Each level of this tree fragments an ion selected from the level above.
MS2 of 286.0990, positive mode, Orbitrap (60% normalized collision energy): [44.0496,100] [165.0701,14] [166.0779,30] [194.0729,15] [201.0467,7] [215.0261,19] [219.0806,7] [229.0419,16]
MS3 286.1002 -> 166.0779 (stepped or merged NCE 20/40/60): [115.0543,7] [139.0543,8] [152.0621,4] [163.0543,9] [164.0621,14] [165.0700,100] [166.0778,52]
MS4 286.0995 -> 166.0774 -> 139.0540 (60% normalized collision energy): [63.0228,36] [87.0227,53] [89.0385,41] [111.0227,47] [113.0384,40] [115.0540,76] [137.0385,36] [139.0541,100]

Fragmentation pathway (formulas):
C17H17ClNO+ -(C4H7ClNO)-> C13H10+ -(C2H3)-> C11H7+
Adduct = [M+H]+
Formula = C17H16ClNO
Class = Benzoxepines / Dibenzoxepines
Smiles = c1cc(Cl)cc2c1Oc1ccccc1C1CN(C)CC21
Name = Asenapine
